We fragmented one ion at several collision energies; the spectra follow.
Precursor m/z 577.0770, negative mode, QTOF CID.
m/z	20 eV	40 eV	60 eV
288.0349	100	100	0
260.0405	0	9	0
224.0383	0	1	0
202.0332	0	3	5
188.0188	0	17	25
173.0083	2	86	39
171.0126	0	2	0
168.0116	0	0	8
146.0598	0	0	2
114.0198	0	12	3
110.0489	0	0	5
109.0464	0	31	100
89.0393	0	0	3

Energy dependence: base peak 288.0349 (C11H11FNO5S-) at low CE -> 109.0464 (C7H6F-) at high CE.
{"adduct": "[2M-H]-", "fragments": "288.0349 C11H11FNO5S-; 188.0188 C7H7FNO2S-; 173.0083 C7H6FO2S-; 114.0198 C4H4NO3-; 109.0464 C7H6F-", "formula": "C11H12FNO5S", "smiles": "Cc1cccc(F)c1S(=O)(=O)N1CC(O)(C(=O)O)C1", "name": "1-(2-fluoro-6-methylbenzenesulfonyl)-3-hydroxyazetidine-3-carboxylic acid"}
